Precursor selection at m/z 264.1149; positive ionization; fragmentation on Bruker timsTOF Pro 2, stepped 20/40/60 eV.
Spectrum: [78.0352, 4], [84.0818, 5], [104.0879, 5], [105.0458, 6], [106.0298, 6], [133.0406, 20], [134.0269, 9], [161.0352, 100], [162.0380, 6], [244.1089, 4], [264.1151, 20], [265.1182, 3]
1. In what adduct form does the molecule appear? [M+H]+
2. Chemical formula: C13H14FN3O2
3. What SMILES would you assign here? CC1(F)CCN(C(=O)c2cc(-c3ccoc3)n[nH]2)C1
